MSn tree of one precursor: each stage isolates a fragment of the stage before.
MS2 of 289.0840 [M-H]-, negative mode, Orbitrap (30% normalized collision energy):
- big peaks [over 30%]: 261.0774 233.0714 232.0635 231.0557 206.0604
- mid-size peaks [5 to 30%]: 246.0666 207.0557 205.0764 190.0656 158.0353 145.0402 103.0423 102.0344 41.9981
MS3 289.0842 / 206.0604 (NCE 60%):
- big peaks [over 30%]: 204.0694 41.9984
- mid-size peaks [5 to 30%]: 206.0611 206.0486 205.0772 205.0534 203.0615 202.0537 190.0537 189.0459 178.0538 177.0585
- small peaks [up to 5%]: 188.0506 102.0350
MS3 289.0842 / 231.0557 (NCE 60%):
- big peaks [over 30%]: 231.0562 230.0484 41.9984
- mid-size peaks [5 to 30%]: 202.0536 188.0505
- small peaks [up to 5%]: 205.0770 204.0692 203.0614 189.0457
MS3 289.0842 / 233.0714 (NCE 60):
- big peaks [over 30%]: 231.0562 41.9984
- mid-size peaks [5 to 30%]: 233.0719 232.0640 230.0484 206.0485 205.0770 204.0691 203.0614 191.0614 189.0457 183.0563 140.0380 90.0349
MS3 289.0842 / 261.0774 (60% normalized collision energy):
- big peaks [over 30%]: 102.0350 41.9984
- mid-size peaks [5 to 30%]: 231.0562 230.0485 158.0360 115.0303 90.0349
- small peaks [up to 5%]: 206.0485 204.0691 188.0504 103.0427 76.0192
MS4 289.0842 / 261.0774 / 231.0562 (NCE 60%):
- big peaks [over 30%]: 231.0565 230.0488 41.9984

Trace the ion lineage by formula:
C15H9N6O-, minus CHN5 gives C14H8NO-
C15H9N6O-, minus N2 gives C15H9N4O-, minus H2N2 gives C15H7N2O-
Formula: C15H10N6O. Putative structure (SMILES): N#Cc1cccc(C(=O)Nc2cccc(-c3nn[nH]n3)c2)c1.
